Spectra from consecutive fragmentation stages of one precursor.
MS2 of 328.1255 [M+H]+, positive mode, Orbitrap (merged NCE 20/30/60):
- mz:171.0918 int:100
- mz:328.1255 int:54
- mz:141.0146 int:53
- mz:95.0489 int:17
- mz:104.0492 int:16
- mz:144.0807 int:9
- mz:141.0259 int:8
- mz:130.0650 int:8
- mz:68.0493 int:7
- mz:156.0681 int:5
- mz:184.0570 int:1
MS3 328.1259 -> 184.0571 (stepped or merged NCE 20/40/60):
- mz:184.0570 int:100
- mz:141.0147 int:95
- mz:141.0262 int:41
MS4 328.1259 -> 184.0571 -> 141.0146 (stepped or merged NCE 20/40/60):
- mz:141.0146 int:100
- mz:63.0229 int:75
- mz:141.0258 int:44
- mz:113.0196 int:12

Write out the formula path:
C18H16F2N3O+ -(C9H8N2)-> C9H8F2NO+ -(C2H5N)-> C7H3F2O+
1. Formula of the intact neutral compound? C18H15F2N3O
2. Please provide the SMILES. O=C(NCCc1cnn(-c2ccccc2)c1)c1cccc(F)c1F
